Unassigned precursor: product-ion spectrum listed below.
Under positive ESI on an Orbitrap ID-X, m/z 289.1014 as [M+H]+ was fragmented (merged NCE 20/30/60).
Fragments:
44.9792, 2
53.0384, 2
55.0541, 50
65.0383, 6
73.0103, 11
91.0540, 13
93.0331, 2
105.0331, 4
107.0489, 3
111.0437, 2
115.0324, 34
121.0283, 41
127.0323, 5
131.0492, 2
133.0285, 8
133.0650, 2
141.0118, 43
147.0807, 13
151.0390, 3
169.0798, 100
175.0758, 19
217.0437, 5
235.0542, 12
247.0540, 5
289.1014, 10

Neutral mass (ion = [M+H]+): 289.1014 - 1.0073 = 288.0941 Da.
20 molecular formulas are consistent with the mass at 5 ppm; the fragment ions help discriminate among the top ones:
C12H17FN2O3S -0.9 ppm, 94%
C7H18ClFN6OS +2.0 ppm, 83%
C15H16N2O2S +3.0 ppm, 98%
Fragments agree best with C15H16N2O2S, which has 9 rings plus double bonds and a +3.0 ppm error.
Interpreting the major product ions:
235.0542 C11H11N2O2S+, loss of C4H6
175.0758 C11H11O2+, loss of C4H6N2S
147.0807 C10H11O+, loss of C5H6N2OS
141.0118 C5H5N2OS+, loss of C10H12O
133.0285 C8H5O2+, loss of C7H12N2S
121.0283 C7H5O2+, loss of C8H12N2S
115.0324 C4H7N2S+, loss of C11H10O2
91.0540 C7H7+, loss of C8H10N2O2S
55.0541 C4H7+, loss of C11H10N2O2S
Formula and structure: C15H16N2O2S; C(=O)(Nc1ncc(C)s1)c1ccccc1OCC1CC1
